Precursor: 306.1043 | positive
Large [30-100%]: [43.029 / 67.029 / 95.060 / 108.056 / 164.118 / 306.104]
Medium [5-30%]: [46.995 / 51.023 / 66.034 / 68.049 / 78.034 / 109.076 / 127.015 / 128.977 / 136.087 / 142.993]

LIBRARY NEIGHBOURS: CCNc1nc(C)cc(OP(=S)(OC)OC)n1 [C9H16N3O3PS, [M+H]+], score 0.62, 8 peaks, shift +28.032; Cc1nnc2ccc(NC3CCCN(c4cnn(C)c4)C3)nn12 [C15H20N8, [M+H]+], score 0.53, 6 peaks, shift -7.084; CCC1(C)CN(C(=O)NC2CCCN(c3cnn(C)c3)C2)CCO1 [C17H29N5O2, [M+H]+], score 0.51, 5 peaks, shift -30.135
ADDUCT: [M+H]+
CANDIDATE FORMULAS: C18H12FN3O (+1.9 ppm), C11H20N3O3PS (+2.4 ppm), C17H17ClFNO (-4.1 ppm); 25 CHNOPSFCl formulas within 5 ppm
FORMULA: C11H20N3O3PS
CLASS: Thiophosphoric acid esters
GROUPS: pyrimidine
SMILES: CCN(CC)c1nc(C)cc(OP(=S)(OC)OC)n1
NAME: Pirimiphos-methyl
INSTRUMENT: Orbitrap ID-X, MSn scans merged into one pseudo-MS2
COLLISION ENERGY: NCE 20/40/45/60 merged
